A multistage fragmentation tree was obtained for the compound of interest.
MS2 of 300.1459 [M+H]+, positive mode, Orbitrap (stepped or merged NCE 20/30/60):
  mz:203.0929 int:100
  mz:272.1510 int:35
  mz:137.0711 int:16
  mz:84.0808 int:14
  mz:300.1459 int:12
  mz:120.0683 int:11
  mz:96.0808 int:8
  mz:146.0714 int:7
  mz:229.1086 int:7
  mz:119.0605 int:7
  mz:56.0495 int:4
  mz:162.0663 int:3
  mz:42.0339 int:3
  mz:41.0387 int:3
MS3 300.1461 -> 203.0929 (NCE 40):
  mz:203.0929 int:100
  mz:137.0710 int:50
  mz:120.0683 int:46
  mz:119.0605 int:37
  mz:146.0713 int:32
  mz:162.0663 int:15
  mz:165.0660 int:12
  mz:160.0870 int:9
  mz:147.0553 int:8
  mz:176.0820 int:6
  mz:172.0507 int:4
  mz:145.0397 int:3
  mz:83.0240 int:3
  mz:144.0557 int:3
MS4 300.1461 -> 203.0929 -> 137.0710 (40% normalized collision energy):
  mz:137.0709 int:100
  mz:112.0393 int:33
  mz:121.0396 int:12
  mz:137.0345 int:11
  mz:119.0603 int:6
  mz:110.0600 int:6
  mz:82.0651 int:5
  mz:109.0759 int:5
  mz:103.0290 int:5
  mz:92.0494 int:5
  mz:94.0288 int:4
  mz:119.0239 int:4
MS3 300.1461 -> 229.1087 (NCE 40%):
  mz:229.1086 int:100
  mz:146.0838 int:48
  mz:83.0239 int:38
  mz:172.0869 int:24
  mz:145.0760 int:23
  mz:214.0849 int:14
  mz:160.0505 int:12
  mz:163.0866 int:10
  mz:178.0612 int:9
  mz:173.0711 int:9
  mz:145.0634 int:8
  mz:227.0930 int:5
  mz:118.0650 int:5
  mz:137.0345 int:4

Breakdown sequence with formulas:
C15H18N5O2+ -(C5H7NO)-> C10H11N4O+ -(C3H2N2)-> C7H9N2O+
C15H18N5O2+ -(C3H5NO)-> C12H13N4O+
{"formula": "C15H17N5O2", "smiles": "Cc1noc(-c2ccc(N3CCN(C4CC4)C(=O)C3)nc2)n1"}
